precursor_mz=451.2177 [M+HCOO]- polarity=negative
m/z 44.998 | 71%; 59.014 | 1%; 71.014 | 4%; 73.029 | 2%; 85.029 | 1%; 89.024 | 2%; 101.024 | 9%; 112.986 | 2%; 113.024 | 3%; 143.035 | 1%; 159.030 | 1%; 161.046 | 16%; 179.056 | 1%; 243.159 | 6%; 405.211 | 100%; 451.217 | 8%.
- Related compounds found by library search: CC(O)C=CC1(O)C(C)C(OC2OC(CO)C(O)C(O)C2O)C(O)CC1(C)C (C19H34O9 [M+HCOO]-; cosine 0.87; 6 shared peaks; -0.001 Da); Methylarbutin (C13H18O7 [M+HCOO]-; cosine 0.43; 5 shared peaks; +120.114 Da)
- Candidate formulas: C20H33ClF2N2O2 (-0.9 ppm), C19H34O9 (-1.9 ppm), C23H35ClN2S (-3.6 ppm); 38 CHNOPSFCl formulas within 5 ppm
- Candidate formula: C19H34O9
- Fragment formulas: 243.159 C13H23O4-, 161.046 C6H9O5-, 101.024 C4H5O3-, 71.014 C3H3O2-, 44.998 CHO2-
- Is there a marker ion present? 113.024 = hexuronic-acid or hexose ring fragment
- What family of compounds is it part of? Terpene glycosides
- Write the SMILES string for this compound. CC(O)C=CC1(O)C(C)C(O)C(OC2OC(CO)C(O)C(O)C2O)CC1(C)C
- Which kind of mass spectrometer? Orbitrap ID-X
- Energy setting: 20% (normalized)
